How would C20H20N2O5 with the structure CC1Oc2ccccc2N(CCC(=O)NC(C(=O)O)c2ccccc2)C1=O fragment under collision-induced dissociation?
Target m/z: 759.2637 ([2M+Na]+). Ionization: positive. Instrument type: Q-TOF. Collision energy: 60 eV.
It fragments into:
large [over 30%]: m/z 257.090 [C12H14N2NaO3+], 258.074, 391.127 [C20H20N2NaO5+]
medium [5 to 30%]: m/z 176.071 [C10H10NO2+], 218.081 [C12H12NO3+]
Collision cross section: 269.4
